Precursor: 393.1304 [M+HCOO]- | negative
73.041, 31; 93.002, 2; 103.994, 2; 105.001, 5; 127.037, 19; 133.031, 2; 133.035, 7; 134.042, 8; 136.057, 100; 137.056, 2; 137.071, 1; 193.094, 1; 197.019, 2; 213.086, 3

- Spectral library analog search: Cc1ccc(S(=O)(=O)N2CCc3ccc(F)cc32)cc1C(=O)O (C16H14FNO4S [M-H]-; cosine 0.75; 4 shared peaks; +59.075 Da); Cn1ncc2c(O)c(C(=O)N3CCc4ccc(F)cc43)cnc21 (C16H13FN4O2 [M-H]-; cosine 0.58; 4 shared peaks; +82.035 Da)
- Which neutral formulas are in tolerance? C15H22F2N2O3S (+0.8 ppm), C10H17F5N6O2 (-3.2 ppm), C15H22F6S (-7.0 ppm), C16H29O2PS2 (-7.1 ppm), C13H21F5N2OS (+7.8 ppm); 84 CHNOPSFCl formulas within 10 ppm
- Anyone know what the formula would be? C15H22F2N2O3S
- Index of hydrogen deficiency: 5
- Detected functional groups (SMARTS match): sulfone, urea, benzene ring, aryl fluoride
- Assigned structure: c1(F)cc(F)ccc1CCNC(=O)N(C)C(C)CS(=O)(=O)CC
- Can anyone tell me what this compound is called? 1-[2-(2,4-difluorophenyl)ethyl]-3-[1-(ethanesulfonyl)propan-2-yl]-3-methylurea
- Instrument: Bruker timsTOF Pro 2
- CE: 40 eV
- CCS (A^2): 185.1
